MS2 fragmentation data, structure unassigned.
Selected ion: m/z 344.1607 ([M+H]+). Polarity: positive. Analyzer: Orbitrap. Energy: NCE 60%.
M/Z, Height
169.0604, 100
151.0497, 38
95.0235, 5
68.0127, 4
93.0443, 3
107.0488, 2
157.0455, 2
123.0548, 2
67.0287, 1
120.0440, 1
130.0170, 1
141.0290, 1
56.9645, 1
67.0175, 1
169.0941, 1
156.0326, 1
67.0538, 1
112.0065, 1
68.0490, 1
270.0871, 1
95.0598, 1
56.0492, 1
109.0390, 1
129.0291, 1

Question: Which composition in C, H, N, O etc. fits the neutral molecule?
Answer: C18H21N3O4
Question: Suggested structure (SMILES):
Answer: CCCCOC(=O)c1ccc(NC(=O)c2cc3n(n2)CCCO3)cc1
